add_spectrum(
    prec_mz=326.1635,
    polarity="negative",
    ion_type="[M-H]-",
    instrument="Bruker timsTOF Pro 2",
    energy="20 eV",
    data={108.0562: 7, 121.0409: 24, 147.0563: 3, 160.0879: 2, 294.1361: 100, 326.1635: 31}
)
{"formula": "C17H21N5O2", "smiles": "COC1CC(CNC(=O)c2cccnc2)N(c2cc(C)ncn2)C1", "name": "N-{[(2S,4S)-4-methoxy-1-(6-methylpyrimidin-4-yl)pyrrolidin-2-yl]methyl}pyridine-3-carboxamide"}
